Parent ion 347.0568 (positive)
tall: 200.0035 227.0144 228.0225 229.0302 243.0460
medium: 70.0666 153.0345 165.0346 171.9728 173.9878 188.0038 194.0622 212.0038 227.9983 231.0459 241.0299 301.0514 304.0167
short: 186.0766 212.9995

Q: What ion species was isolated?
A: [M+H]+
Q: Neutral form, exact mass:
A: 346.0487
Q: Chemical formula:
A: C14H16Cl2N2O4
Q: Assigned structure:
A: O=C(O)COCC(=O)N1CCN(c2ccc(Cl)c(Cl)c2)CC1
Q: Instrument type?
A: Bruker timsTOF Pro 2
Q: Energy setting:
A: 40 eV
Q: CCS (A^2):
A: 173.7
